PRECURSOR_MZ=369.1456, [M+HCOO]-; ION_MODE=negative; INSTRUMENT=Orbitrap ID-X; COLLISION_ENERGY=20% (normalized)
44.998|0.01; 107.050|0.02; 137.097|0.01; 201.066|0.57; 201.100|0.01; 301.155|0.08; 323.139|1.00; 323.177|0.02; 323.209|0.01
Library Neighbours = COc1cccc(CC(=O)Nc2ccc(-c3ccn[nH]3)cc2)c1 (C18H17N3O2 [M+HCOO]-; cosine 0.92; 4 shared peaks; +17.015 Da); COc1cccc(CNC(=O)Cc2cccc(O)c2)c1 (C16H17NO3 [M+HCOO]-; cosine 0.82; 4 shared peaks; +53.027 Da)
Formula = C19H20N2O3
Fragments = 323.139 C19H19N2O3-, 201.066 C11H9N2O2-
Groups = amide; alcohol; methoxy; nitrile; benzene ring
Smiles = COc1ccc(CC(C)(O)CNC(=O)c2cccc(C#N)c2)cc1
